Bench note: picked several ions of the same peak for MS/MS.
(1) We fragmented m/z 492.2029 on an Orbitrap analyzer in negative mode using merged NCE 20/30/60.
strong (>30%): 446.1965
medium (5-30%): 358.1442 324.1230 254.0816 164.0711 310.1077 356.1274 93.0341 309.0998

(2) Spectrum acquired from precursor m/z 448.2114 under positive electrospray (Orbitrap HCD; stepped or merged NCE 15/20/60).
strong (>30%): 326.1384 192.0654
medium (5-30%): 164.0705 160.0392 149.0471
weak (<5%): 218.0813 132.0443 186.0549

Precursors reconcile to 447.2047 from 492.2029 as [M+HCOO]-; 447.2041 from 448.2114 as [M+H]+.
- What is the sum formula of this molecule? C27H29NO5
- Fragment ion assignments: from the [M+HCOO]- precursor, 446.1965 C27H28NO5-, 358.1442 C23H20NO3-, 324.1230 C19H18NO4-, 254.0816 C15H12NO3-, 164.0711 C9H10NO2-
- Please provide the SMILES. CCOc1ccc(C2C(C(=O)OC)=C(C)NC3=C2C(=O)CC(c2ccc(OC)cc2)C3)cc1
